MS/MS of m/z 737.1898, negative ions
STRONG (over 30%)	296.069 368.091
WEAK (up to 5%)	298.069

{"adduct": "[2M-H]-", "neutral_mass": "369.0979", "formula": "C17H20ClNO6", "fragments": "368.091 C17H19ClNO6-, 296.069 C14H15ClNO4-", "name": "3-[1-(8-chloro-2,3-dihydro-1,4-benzodioxin-6-yl)-N-(oxan-4-yl)formamido]propanoic acid", "smiles": "O=C(O)CCN(C(=O)c1cc(Cl)c2c(c1)OCCO2)C1CCOCC1", "instrument": "Bruker timsTOF Pro 2", "collision_energy": "40 eV", "ccs": "258.6"}
